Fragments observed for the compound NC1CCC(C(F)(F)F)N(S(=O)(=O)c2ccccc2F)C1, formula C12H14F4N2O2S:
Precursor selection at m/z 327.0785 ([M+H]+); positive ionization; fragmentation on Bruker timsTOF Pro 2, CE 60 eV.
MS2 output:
[74.0155, 11] = C6H2+; [75.0234, 28] = C6H3+; [83.0295, 4]; [95.0300, 100]; [111.0255, 3]; [123.0360, 4]
